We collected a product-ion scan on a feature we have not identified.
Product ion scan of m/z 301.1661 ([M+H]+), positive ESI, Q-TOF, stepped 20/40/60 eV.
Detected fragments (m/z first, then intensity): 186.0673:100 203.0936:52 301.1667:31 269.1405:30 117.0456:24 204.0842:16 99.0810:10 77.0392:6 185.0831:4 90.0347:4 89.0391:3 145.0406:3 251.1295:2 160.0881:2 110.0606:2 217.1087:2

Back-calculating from [M+H]+, 301.1661 - 1.0073 yields a neutral mass of 300.1588 Da.
Tolerance 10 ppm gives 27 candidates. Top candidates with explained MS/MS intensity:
C16H20N4O2 +0.7 ppm, 93%
C14H25N2O3P -4.8 ppm, 83%
C9H17FN10O +5.8 ppm, 92%
C12H16N10 +9.6 ppm, 82%
Since C16H20N4O2 explains more fragment intensity than any rival, it was chosen (+0.7 ppm, RDBE 9).
Diagnostic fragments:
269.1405 C15H17N4O+, loss of methanol (CH4O)
203.0936 C10H11N4O+, loss of C6H10O
186.0673 C10H8N3O+, loss of C6H13NO
185.0831 C10H9N4+, loss of C6H12O2
99.0810 C6H11O+, loss of C10H10N4O
90.0347 C6H4N+, loss of C10H17N3O2
77.0392 C6H5+, loss of C10H16N4O2; phenyl
These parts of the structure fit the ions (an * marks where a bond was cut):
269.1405 *CC1(NC(=O)c2nc(C)n(-c3ccccc3)n2)CCC1
203.0936 *NC(=O)c1nc(C)n(-c2ccccc2)n1
186.0673 *C(=O)c1nc(C)n(-c2ccccc2)n1
99.0810 *C1(COC)CCC1
Output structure COCC1(NC(=O)c2nc(C)n(-c3ccccc3)n2)CCC1, formula C16H20N4O2.
